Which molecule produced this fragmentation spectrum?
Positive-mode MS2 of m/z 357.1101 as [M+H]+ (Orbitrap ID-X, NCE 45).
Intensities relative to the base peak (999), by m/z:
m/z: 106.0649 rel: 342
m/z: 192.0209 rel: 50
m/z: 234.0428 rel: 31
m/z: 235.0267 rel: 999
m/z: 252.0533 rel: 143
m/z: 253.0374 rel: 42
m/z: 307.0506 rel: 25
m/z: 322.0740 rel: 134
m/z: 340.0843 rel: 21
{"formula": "C18H17ClN4O2", "smiles": "COc1cc2c(NC(C)c3ccccn3)c(C(N)=O)cnc2cc1Cl", "name": "(R)-7-chloro-6-methoxy-4-((1-(pyridin-2-yl)ethyl)amino)quinoline-3-carboxamide"}
